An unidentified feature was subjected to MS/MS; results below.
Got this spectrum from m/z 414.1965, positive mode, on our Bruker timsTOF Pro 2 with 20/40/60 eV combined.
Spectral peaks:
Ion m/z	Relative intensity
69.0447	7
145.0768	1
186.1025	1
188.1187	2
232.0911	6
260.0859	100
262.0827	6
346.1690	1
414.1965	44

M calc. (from [M+H]+): 414.1965 - 1.0073 = 413.1892 Da
formula_candidates=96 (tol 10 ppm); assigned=C21H27N5O2S; error=+1.6 ppm; rdbe=11
With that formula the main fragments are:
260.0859 C13H14N3OS+, loss of C8H14N2O
232.0911 C12H14N3S+, loss of C9H14N2O2
Fragment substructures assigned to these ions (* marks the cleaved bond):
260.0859 *C(=O)CSc1nnc(C)n1-c1cc(C)ccc1C
232.0911 *CSc1nnc(C)n1-c1cc(C)ccc1C
Formula C21H27N5O2S - structure Cc1ccc(C)c(-n2c(C)nnc2SCC(=O)N2CCN(C(=O)C3CC3)CC2)c1.
